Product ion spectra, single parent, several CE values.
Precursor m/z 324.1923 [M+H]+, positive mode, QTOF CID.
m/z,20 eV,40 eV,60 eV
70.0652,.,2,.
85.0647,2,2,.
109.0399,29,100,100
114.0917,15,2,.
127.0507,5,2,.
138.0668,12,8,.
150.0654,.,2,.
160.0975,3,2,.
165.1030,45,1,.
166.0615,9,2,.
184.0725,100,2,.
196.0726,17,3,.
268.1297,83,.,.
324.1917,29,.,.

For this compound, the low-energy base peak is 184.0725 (C7H10N3O3+) and the high-energy base peak is 109.0399 (C5H5N2O+).
{"formula": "C16H25N3O4", "smiles": "Cc1cc(C(=O)N(CC(=O)O)C2CCOCC2)nn1C(C)(C)C"}
